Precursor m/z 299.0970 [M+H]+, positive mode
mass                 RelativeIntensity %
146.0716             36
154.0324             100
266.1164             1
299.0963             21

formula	C15H14N4OS
smiles	COc1ccnc(CSc2nncn2-c2ccccc2)c1
name	4-methoxy-2-{[(4-phenyl-4H-1,2,4-triazol-3-yl)sulfanyl]methyl}pyridine
instrument	Bruker timsTOF Pro 2
collision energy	20 eV
